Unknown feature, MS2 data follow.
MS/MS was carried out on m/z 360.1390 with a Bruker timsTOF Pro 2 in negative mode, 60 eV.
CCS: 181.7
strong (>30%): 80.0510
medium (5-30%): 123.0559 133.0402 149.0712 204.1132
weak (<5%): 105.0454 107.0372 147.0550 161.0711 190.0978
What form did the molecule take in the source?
[M-H]-
What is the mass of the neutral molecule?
361.1460
What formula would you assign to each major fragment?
149.0712 C8H9N2O-, 123.0559 C6H7N2O-, 80.0510 C5H6N-
Fragment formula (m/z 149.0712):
C8H9N2O-
Product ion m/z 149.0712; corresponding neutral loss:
C10H13NO2S
What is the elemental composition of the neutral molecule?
C18H23N3O3S
Rings/DBs:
9
Structure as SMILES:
Cc1[nH]ccc1C(=O)NC1CCN(S(=O)(=O)Cc2ccccc2)CC1
